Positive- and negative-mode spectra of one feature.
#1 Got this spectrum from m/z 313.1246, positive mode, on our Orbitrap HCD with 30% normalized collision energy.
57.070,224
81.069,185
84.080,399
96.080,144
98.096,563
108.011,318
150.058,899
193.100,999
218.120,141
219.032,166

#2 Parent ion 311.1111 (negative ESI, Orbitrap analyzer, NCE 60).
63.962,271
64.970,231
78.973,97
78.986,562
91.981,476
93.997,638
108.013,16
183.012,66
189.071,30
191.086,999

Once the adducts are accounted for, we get 312.1173 from 313.1246 as [M+H]+; 312.1184 from 311.1111 as [M-H]-.
{"formula": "C11H24N2O4S2", "fragments": "from the [M+H]+ precursor, 193.100 C7H17N2O2S+, 150.058 C5H12NO2S+, 108.011 C2H6NO2S+, 98.096 C6H12N+, 84.080 C5H10N+", "smiles": "O=S(C)(=O)NCC1CCCCN1S(=O)(=O)CCCC"}
